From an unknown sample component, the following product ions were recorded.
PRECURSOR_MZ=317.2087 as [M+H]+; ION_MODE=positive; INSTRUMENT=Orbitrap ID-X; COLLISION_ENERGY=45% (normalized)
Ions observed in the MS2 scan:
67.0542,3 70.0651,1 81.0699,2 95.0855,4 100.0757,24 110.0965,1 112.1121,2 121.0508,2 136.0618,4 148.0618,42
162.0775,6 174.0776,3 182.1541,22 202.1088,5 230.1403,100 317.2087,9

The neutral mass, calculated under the [M+H]+ assumption, is 317.2087 - 1.0073 = 316.2014 Da.
We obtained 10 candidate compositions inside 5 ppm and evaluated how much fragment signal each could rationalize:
C16H24N6O +0.8 ppm, 100%
C13H25FN6O2 -2.8 ppm, 27%
C14H29N4O2P -4.4 ppm, 27%
C11H24F4N6 +5.0 ppm, 47%
Anyone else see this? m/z 100.0757 fits C5H10NO+ from C16H24N6O but nothing from C11H24F4N6.
C16H24N6O is favoured by the fragmentation data (+0.8 ppm; RDBE 8).
How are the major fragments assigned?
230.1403 C12H16N5+, loss of morpholine (C4H9NO)
202.1088 C10H12N5+, loss of C6H13NO
182.1541 C11H20NO+, loss of C5H5N5
162.0775 C7H8N5+, loss of C9H17NO
148.0618 C6H6N5+, loss of C10H19NO
136.0618 C5H6N5+, loss of C11H19NO
100.0757 C5H10NO+, loss of C11H15N5; methylene-morpholinium
95.0855 C7H11+, loss of C9H14N6O
67.0542 C5H7+, loss of C11H18N6O
Verdict: c1nc(N2CCC(CCN3CCOCC3)CC2)c2cn[nH]c2n1 (formula C16H24N6O).
